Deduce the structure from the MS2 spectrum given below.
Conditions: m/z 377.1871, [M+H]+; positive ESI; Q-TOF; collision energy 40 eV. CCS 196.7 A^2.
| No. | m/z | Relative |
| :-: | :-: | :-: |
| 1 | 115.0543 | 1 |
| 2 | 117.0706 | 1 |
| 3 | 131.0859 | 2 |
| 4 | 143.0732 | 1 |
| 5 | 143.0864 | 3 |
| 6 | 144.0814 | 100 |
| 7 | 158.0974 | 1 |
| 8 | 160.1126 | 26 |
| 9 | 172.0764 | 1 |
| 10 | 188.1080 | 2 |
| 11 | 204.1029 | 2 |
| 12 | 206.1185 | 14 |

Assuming [M+H]+, subtracting the adduct gives 377.1871 - 1.0073 = 376.1798 Da for the neutral.
Candidates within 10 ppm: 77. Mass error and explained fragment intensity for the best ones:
C20H25FN2O4 0.0 ppm, 100%
C18H27F3N2OS +0.5 ppm, 99%
C16H24N8OS +1.2 ppm, 100%
C23H24N2O3 +3.0 ppm, 100%
C13H22F2N8O3 +4.1 ppm, 99%
Rather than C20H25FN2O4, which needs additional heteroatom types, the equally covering C23H24N2O3 is selected (+3.0 ppm, RDBE 13).
MS2 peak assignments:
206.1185 C12H16NO2+, loss of C11H9NO
160.1126 C11H14N+, loss of C12H11NO3
144.0814 C10H10N+, loss of C13H15NO3
Here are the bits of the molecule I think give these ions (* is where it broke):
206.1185 *N1CCC(C(=O)O)(c2ccccc2)CC1
160.1126 *N1CCC(*)(c2ccccc2)CC1
144.0814 *Cc1c[nH]c2c(C)cccc12
Answer: C23H24N2O3, c1ccccc1C1(C(=O)O)CCN(C(=O)Cc2c[nH]c3c(C)cccc23)CC1
